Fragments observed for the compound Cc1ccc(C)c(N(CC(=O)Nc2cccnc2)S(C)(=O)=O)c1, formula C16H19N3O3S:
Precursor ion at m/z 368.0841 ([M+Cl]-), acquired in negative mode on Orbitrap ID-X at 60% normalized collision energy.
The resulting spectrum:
[60.9749 3%, 63.9619 4%, 78.9854 9%, 93.0453 100%, 120.0815 3%, 130.0658 7%, 160.0766 3%, 238.0544 3%, 254.1301 43%]
